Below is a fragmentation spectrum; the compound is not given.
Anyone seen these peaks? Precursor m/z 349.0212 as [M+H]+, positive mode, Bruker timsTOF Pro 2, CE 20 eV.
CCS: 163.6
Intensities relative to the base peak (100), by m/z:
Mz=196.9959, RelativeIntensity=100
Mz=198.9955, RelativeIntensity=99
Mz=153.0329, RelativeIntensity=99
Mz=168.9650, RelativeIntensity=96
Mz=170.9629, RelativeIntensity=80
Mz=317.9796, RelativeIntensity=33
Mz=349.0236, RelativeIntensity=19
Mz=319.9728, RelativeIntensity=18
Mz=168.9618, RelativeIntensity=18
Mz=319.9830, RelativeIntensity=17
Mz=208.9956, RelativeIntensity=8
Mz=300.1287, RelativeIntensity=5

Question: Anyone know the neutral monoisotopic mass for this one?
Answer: 348.0143
Question: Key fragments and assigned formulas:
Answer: 196.9959 C9H10Br+, 168.9650 C7H6Br+, 153.0329 C3H9N2O3S+
Question: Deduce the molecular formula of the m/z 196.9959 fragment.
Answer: C9H10Br+
Question: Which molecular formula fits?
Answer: C12H17BrN2O3S
Question: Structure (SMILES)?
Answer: CNS(=O)(=O)CC(=O)NC(C)Cc1ccccc1Br
